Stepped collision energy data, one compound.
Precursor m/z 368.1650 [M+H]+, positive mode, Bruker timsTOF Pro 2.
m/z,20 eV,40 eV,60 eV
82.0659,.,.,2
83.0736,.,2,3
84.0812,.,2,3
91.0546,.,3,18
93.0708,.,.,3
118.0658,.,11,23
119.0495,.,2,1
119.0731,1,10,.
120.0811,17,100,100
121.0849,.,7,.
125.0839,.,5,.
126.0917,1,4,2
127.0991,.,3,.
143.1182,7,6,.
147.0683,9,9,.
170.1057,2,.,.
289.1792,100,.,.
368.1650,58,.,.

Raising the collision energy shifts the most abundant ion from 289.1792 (C16H23N3O2+) to 120.0811 (C8H10N+).
formula: C17H25N3O4S
smiles: CC(=O)N1CCC(NC(=O)CN(c2ccccc2C)S(C)(=O)=O)CC1
